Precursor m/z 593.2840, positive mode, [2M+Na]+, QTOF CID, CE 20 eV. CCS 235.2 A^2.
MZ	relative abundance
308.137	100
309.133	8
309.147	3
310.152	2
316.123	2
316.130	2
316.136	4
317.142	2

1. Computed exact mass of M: 285.1477
2. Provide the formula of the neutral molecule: C16H19N3O2
